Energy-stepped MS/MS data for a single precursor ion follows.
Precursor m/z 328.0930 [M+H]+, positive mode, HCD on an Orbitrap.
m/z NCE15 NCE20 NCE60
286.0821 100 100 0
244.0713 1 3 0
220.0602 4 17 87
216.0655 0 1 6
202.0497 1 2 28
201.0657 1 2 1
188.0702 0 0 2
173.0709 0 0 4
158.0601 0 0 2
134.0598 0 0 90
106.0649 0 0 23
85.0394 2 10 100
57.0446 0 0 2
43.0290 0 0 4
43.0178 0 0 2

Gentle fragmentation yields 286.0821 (C14H12N3O4+) as the main ion, while stronger fragmentation makes 85.0394 (C3H5N2O+) the main ion.
fragments: 286.0821 C14H12N3O4+, 202.0497 C11H8NO3+, 85.0394 C3H5N2O+
formula: C16H13N3O5
name: 1-methyl-3-[(5-methyl-1,3,4-oxadiazol-2-yl)carbonyl]-2-oxo-1,2-dihydro-4-quinolinyl acetate
smiles: CC(=O)Oc1c(C(=O)c2nnc(C)o2)c(=O)n(C)c2ccccc12
